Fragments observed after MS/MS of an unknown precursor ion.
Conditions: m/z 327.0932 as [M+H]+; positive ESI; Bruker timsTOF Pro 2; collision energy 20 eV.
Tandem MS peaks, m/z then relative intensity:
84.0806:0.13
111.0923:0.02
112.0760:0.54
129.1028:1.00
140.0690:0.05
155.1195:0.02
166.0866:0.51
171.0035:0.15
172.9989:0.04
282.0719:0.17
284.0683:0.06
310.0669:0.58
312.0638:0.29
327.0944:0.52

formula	C15H19ClN2O2S
smiles	CC(Sc1cccc(Cl)c1)C(=O)N1CCCC(C(N)=O)C1
name	1-{2-[(3-chlorophenyl)sulfanyl]propanoyl}piperidine-3-carboxamide
